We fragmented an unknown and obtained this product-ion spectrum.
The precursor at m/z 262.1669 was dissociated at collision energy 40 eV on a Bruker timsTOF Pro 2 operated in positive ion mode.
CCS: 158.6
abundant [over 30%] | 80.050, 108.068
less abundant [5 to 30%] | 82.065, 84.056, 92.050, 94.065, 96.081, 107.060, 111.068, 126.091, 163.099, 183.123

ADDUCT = [M+H]+
FORMULA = C13H19N5O
SMILES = C1(c2cn(C)nn2)CN(Cc2cc[nH]c2)CC1OC
NAME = 4-[(3S,4S)-4-methoxy-1-[(1H-pyrrol-3-yl)methyl]pyrrolidin-3-yl]-1-methyl-1H-1,2,3-triazole
